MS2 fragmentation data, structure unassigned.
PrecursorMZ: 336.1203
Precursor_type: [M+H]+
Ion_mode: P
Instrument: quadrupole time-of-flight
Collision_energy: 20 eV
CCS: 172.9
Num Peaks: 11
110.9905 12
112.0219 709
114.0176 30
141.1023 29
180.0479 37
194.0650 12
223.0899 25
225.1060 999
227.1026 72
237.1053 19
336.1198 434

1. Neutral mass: 335.1126
2. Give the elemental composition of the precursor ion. C16H22N3OS2+
3. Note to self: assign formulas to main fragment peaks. 225.1060 C11H17N2OS+; 180.0479 C9H10NOS+; 112.0219 C5H6NS+
4. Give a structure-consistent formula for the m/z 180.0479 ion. C9H10NOS+
5. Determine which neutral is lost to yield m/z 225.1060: C5H5NS
6. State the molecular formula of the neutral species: C16H21N3OS2
7. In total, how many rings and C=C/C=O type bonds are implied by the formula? 8
8. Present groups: amide, tertiary amine, pyrrolidine, thiophene, thiazole
9. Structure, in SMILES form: Cc1ncsc1CN(C)CC1CCN(C(=O)c2cccs2)C1
10. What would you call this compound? methyl[(4-methyl-1,3-thiazol-5-yl)methyl]{[1-(thiophene-2-carbonyl)pyrrolidin-3-yl]methyl}amine
